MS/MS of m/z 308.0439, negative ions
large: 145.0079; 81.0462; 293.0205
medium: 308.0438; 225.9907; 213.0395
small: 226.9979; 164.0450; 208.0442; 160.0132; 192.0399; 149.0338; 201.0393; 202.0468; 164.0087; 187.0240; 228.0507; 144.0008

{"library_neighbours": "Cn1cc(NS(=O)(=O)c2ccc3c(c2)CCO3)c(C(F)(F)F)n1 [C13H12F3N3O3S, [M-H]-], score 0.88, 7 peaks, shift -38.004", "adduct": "[M-H]-", "neutral_mass": "309.0507", "candidate_formulas": "C12H12N3O5P (-0.9 ppm), C9H10F3N5O2S (+1.4 ppm), C6H11F4N5O3S (-2.3 ppm), C9H8ClN9O2 (+7.2 ppm), C11H17ClFN3S2 (-8.0 ppm); 64 CHNOPSFCl formulas within 10 ppm", "formula": "C9H10F3N5O2S", "fragments": "293.0205 C8H6F3N5O2S-; 226.9979 C5H4F3N3O2S-; 225.9907 C5H3F3N3O2S-; 164.0450 C5H5F3N3-; 145.0079 C4H5N2O2S-; 81.0462 C4H5N2-", "smiles": "O=S(=O)(Nc1cn(C)nc1C(F)(F)F)c1cnn(C)c1", "instrument": "Bruker timsTOF Pro 2", "collision_energy": "40 eV", "ccs": "162.2"}
